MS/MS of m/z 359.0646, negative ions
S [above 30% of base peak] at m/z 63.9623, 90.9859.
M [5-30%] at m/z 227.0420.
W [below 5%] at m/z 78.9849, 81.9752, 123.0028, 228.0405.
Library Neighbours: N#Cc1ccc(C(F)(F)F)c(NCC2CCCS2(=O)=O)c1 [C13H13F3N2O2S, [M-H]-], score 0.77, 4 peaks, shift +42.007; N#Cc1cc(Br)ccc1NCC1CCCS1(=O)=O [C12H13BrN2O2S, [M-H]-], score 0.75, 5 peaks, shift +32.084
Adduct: [M-H]-
Formula: C16H16N4O2S2
Smiles: O=S1(=O)CCCC1CNc1nc(-c2ccccn2)nc2sccc12
Instrument: Bruker timsTOF Pro 2
Collision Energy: 60 eV
Ccs: 183.4
